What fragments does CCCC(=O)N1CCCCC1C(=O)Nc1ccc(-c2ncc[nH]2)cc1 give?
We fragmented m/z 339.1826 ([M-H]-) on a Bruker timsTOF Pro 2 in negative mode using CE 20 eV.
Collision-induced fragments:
Dominant (above 30% of base peak): 269.1413 / 339.1837 | Intermediate (5-30%): 158.0728 / 269.1332
Collision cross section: 201.4
